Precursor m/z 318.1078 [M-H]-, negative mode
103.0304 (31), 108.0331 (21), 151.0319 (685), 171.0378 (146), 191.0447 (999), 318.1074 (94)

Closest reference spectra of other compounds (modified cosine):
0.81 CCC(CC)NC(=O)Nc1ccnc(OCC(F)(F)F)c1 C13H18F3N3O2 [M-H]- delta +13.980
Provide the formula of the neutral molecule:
C13H16F3N3O3
Label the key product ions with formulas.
191.0447 C7H6F3N2O-, 171.0378 C7H5F2N2O-, 103.0304 C6H3N2-
IHD?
6
What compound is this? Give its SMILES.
CC1(NC(=O)Nc2ccnc(OCC(F)(F)F)c2)CCOC1
Which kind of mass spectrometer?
Bruker timsTOF Pro 2
CE:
20/40/60 eV combined
CCS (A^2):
175.0
